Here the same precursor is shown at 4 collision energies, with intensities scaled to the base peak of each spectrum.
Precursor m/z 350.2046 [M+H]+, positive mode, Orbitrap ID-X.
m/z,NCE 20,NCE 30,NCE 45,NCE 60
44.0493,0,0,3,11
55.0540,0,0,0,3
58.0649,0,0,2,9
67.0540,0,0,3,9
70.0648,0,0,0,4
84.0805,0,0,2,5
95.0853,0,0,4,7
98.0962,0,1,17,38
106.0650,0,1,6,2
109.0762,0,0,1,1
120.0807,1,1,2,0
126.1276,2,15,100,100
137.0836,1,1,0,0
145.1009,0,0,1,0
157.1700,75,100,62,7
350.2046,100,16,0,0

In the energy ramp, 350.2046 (C16H27F3N3O2+) starts as the base peak and 126.1276 (C8H16N+) ends as it.
Fragments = 157.1700 C9H21N2+; 126.1276 C8H16N+; 98.0962 C6H12N+; 44.0493 C2H6N+
Formula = C16H26F3N3O2
Smiles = CN(CCC1CCCCN1C)C(=O)C1CCC(C(F)(F)F)NC1=O
